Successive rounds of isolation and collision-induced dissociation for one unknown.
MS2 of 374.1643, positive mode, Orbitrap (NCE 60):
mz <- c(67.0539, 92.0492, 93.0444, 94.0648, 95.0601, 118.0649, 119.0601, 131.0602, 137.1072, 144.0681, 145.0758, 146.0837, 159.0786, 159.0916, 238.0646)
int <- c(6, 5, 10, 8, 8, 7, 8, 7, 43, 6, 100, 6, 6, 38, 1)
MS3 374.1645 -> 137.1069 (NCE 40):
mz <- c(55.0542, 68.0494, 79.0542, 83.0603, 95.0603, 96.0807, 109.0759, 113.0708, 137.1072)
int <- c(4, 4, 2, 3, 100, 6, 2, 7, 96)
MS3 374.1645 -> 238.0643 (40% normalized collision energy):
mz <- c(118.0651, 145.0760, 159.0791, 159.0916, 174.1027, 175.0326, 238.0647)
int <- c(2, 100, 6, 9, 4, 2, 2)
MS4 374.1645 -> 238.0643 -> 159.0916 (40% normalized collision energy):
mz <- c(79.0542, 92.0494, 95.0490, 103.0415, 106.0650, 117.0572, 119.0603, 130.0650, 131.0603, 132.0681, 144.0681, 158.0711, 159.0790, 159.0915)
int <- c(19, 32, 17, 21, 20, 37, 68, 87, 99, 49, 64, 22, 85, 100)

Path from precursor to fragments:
C18H24N5O2S+ -(C10H11N3O2S)-> C8H13N2+
C18H24N5O2S+ -(C8H12N2)-> C10H12N3O2S+ -(HNO2S)-> C10H11N2+
ADDUCT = [M+H]+
FORMULA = C18H23N5O2S
SMILES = c12ccccc1n(C)nc2CCNS(=O)(=O)c1c2c(nn1C)CCCC2
